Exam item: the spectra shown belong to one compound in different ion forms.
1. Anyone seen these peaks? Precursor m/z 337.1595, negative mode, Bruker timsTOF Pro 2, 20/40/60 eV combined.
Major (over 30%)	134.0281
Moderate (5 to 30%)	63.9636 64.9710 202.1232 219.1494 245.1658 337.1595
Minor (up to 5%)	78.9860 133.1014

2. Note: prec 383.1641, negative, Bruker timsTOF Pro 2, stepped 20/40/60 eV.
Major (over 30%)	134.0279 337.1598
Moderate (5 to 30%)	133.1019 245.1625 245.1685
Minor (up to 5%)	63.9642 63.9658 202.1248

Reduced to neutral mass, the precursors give 338.1668 from 337.1595 as [M-H]-; 338.1659 from 383.1641 as [M+HCOO]-.
Formula	C17H26N2O3S
Fragments	from the [M-H]- precursor, 245.1658 C15H21N2O-, 219.1494 C13H19N2O-, 134.0281 C4H8NO2S-, 64.9710 HO2S-, 63.9636 O2S-
Smiles	CC(NC(=O)N1CCS(=O)(=O)CC1)c1ccc(C(C)(C)C)cc1
